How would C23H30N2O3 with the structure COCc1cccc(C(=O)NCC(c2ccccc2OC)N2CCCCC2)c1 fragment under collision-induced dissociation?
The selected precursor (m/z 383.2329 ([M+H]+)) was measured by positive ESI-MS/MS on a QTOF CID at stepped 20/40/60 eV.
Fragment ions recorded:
mz 77.0388 abund 26
mz 86.0966 abund 36
mz 89.0389 abund 262
mz 91.0546 abund 52
mz 119.0497 abund 57
mz 121.0654 abund 148
mz 149.0605 abund 1000
mz 298.1445 abund 466
mz 383.2341 abund 169
